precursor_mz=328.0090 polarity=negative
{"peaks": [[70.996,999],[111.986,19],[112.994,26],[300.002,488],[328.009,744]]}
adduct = [M-H]-
neutral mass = 329.0156
formula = C13H13Cl2N3OS
smiles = Cc1nnsc1C(=O)NC(C)(C)c1ccc(Cl)c(Cl)c1
name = N-[2-(3,4-dichlorophenyl)propan-2-yl]-4-methyl-1,2,3-thiadiazole-5-carboxamide
instrument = Bruker timsTOF Pro 2
collision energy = 20 eV
ccs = 173.2
